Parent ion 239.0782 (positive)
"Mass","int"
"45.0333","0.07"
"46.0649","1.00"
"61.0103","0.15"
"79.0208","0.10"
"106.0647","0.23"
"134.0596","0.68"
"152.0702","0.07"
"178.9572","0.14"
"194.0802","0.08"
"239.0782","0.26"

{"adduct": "[M+Na]+", "neutral_mass": "216.0899", "candidate_formulas": "C7H13ClN6 (-0.2 ppm), C9H16ClF3 (-1.3 ppm), C7H12F4N2O (+1.9 ppm), C12H12N2O2 (-4.2 ppm)", "formula": "C12H12N2O2", "fragments": "194.0802 C11H11N2Na+", "groups": "carboxylic acid; benzene ring; pyrazole", "smiles": "Cc1ccc(-n2nc(C(=O)O)cc2C)cc1", "instrument": "Orbitrap ID-X", "collision_energy": "merged NCE 20/30/60"}
